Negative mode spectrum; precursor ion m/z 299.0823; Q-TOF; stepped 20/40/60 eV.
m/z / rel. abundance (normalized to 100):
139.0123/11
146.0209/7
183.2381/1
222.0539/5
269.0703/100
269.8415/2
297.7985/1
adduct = [M-H]-
formula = C14H12F4N2O
precursor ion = C14H11F4N2O-
fragments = 269.0703 C13H9F4N2-; 146.0209 C6H3F3N-
neutral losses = CH2O (formaldehyde) to 269.0703
smiles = OCC(Nc1ccc(C(F)(F)F)cn1)c1cccc(F)c1
